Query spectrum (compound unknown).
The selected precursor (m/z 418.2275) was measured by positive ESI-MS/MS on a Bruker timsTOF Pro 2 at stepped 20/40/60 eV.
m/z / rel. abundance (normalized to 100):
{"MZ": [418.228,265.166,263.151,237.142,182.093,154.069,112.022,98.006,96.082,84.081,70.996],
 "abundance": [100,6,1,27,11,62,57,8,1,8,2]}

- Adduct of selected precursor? [M+H]+
- Molecular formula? C21H31N5O2S
- Elucidated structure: C1(O)CCN(c2cnn(C3CCCN(Cc4cnc(CC(C)C)s4)C3)c(=O)c2)C1
